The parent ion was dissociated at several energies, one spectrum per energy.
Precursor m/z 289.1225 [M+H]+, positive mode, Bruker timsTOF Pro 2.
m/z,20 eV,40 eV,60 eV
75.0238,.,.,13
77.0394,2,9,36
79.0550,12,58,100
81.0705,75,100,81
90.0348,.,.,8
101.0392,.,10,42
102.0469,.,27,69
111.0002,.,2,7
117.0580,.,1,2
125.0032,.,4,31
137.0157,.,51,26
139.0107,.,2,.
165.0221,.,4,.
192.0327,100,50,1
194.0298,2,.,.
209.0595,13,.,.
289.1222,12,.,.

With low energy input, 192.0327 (C9H7ClN3+) is the prominent product ion; with high energy input, 79.0550 (C6H7+) is.
Which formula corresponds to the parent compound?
C15H17ClN4
What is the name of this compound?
N-{[2-(4-chlorophenyl)-2H-1,2,3-triazol-4-yl]methyl}bicyclo[3.1.0]hexan-2-amine
Best-matching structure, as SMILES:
Clc1ccc(-n2ncc(CNC3CCC4CC43)n2)cc1
